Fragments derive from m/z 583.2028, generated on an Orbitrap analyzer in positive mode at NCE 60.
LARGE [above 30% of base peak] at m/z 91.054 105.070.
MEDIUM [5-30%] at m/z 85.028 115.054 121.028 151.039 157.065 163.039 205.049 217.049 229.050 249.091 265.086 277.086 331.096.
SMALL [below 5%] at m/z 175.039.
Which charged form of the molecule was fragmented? [M+H]+
Write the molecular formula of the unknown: C27H34O14
Identify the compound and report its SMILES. O=C(CCc1ccccc1)c1c(O)c(C2OC(CO)C(O)C(O)C2O)c(O)c(C2OC(CO)C(O)C(O)C2O)c1O
